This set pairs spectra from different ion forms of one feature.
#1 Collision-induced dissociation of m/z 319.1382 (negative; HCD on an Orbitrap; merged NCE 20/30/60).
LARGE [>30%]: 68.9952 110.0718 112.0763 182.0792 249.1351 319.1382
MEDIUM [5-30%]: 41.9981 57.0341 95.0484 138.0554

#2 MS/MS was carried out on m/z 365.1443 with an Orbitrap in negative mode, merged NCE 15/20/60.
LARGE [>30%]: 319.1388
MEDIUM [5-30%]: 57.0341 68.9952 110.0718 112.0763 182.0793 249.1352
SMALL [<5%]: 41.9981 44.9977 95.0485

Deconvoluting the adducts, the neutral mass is 320.1455 from 319.1382 as [M-H]-, 320.1461 from 365.1443 as [M+HCOO]-.
State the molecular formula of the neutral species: C13H19F3N4O2. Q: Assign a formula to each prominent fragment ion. from the [M+HCOO]- precursor, 319.1388 C13H18F3N4O2-, 182.0793 C7H11F3NO-, 112.0763 C6H10NO-, 110.0718 C5H8N3-, 68.9952 CF3-. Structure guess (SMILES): n1c(C)cc(NC(=O)N2CCCC(O)(C(F)(F)F)CC2)n1C. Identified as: N-(1,3-dimethyl-1H-pyrazol-5-yl)-4-hydroxy-4-(trifluoromethyl)azepane-1-carboxamide.
